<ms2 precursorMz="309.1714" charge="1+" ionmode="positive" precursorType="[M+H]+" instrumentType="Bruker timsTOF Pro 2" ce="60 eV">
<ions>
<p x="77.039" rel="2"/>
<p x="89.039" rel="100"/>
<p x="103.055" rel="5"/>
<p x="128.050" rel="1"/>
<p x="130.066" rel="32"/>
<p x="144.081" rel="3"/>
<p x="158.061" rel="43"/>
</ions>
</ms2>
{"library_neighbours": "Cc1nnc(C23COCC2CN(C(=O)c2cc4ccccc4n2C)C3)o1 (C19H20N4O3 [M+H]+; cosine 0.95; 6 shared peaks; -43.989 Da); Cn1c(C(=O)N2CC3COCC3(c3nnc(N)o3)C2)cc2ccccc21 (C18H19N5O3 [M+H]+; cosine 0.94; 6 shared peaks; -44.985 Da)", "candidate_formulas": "C15H29FOS2 (-0.9 ppm), C18H20N4O (+1.3 ppm), C11H17FN10 (+6.3 ppm), C15H30ClO2P (-10.0 ppm); 24 CHNOPSFCl formulas within 10 ppm", "formula": "C18H20N4O", "fragments": "158.061 C10H8NO+; 130.066 C9H8N+", "diagnostic_ions": "77.039 = phenyl", "smiles": "Cn1c(C(=O)N2CCCC2Cn2cccn2)cc2ccccc21"}
